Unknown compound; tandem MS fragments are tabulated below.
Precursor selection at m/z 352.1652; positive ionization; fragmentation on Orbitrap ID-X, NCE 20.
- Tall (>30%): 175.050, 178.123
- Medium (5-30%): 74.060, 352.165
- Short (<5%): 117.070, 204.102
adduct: [M+H]+
neutral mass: 351.1583
precursor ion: C20H22N3O3+
formula: C20H21N3O3
smiles: n1c(C)oc2ccc(NC(=O)N3CCOC(Cc4ccccc4)C3)cc12
